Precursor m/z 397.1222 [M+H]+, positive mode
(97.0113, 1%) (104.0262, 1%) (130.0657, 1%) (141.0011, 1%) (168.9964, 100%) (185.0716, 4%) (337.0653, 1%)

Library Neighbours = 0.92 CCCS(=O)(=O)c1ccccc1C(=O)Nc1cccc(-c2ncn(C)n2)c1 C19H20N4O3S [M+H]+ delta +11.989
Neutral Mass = 396.1144
Formula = C21H20N2O4S
Groups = amide, sulfone, benzene ring, pyridine
Smiles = CC(C)S(=O)(=O)c1ccccc1C(=O)Nc1ccc(Oc2ccccc2)cn1
Instrument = Bruker timsTOF Pro 2
Collision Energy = 40 eV
Ccs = 194.5
